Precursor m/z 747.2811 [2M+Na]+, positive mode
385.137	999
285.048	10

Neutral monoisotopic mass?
362.1464
Top-ranked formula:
C19H23FN2O2S
Instrument:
Bruker timsTOF Pro 2
Which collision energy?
20/40/60 eV combined
CCS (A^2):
269.7
